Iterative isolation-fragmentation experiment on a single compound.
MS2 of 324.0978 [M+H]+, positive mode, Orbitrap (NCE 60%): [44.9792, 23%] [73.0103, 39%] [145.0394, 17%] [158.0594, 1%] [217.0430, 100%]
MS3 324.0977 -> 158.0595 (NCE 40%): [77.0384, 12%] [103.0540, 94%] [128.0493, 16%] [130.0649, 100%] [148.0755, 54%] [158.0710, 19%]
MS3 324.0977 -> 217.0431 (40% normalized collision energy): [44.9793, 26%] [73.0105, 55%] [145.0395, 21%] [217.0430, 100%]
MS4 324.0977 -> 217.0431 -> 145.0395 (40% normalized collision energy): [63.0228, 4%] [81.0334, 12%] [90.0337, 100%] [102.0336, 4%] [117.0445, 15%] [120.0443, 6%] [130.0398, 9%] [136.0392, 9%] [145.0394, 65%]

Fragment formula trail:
C15H16F2N3OS+ -(C5H8F2N2S)-> C10H8NO+
C15H16F2N3OS+ -(C4H7F2N)-> C11H9N2OS+ -(C3H4S)-> C8H5N2O+
formula	C15H15F2N3OS
name	3,3-difluoro-N-[4-(4-methyl-1,3-thiazol-2-yl)phenyl]pyrrolidine-1-carboxamide
smiles	Cc1csc(-c2ccc(NC(=O)N3CCC(F)(F)C3)cc2)n1
